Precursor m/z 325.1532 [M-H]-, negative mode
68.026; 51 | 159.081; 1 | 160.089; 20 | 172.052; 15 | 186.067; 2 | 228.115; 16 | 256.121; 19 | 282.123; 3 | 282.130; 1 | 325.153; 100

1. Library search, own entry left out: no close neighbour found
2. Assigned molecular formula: C15H18N8O
3. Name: N-[4-methyl-3-(5-methyl-1H-1,2,3,4-tetrazol-1-yl)phenyl]-4-(1H-1,2,4-triazol-1-yl)butanamide
4. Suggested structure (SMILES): Cc1ccc(NC(=O)CCCn2cncn2)cc1-n1nnnc1C
5. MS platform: Bruker timsTOF Pro 2
6. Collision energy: 20 eV
7. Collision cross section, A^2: 180.9
